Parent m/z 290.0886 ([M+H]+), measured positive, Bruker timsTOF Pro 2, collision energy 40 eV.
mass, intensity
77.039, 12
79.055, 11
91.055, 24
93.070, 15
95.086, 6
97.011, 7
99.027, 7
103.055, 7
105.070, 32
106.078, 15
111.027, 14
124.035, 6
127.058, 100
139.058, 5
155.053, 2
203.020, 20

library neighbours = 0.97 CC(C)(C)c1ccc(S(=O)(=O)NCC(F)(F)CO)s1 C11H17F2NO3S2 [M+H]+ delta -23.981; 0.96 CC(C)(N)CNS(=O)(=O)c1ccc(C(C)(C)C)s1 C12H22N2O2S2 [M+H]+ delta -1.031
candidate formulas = C12H19NO3S2 (+2.4 ppm), C13H7N9 (-3.9 ppm), C9H17F2NO5S (+6.1 ppm), C11H14F2N3O2P (+7.5 ppm), C10H10F3N5O2 (+9.2 ppm); 35 CHNOPSFCl formulas within 10 ppm
formula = C12H19NO3S2
smiles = CC1(O)CN(S(=O)(=O)c2ccc(C(C)(C)C)s2)C1
name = 1-[(5-tert-butylthiophen-2-yl)sulfonyl]-3-methylazetidin-3-ol
